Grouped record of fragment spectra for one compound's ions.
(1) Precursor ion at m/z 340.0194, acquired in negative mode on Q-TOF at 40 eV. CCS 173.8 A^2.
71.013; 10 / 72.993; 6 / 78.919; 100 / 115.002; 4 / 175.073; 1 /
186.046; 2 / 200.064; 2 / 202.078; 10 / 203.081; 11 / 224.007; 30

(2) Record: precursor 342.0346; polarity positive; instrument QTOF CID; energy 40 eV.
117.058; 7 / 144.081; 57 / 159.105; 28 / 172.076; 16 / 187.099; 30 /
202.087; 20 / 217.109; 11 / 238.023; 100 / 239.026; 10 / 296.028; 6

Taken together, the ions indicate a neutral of 341.0267 from 340.0194 as [M-H]-; 341.0273 from 342.0346 as [M+H]+.
Which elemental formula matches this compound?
C14H16BrNO4
Write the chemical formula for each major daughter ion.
from the [M-H]- precursor, 224.007 C10H11BrN-, 115.002 C4H3O4-, 78.919 Br-, 72.993 C2HO3-, 71.013 C3H3O2-
Output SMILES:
CC1(C)CN(C(=O)COCC(=O)O)c2ccc(Br)cc21
Name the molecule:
2-[2-(5-bromo-3,3-dimethyl-2,3-dihydro-1H-indol-1-yl)-2-oxoethoxy]acetic acid
